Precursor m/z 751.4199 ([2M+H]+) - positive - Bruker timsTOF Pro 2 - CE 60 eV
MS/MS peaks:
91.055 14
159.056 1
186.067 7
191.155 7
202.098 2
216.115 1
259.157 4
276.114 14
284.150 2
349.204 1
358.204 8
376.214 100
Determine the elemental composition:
C22H25N5O
Propose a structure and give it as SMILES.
Cc1ccc(-n2cnnc2)c(C(=O)N2CCN(Cc3ccccc3)C(C)C2)c1
